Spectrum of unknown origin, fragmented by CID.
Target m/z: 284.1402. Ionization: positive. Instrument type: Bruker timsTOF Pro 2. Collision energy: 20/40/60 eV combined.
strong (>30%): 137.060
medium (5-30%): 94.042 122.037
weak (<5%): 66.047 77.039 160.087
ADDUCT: [M+H]+
FORMULA: C16H17N3O2
GROUPS: phenol, methoxy, aniline nitrogen, nitrile, benzene ring, pyridine
SMILES: COc1ccc(CN(C)c2nc(C)ccc2C#N)cc1O
